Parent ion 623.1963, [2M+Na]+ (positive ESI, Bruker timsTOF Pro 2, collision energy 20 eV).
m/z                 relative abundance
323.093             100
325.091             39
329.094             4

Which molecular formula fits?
C14H18ClFN2O2
